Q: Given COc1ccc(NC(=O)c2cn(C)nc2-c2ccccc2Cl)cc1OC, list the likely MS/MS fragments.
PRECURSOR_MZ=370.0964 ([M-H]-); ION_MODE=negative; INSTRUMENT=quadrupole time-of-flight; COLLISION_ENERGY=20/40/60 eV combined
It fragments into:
S over 30%: 296.0242	297.0312	340.0502 [C17H11ClN3O3-]	355.0740 [C18H14ClN3O3-]
M 5 to 30%: 149.0112	260.0470	261.0543	262.0660	276.0778	312.0559 [C16H11ClN3O2-]	325.0266	339.0440 [C17H10ClN3O3-]	370.0965 [C19H17ClN3O3-]
W up to 5%: 233.0474	248.0826	260.0836	268.0285	311.0507
Collision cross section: 194.4
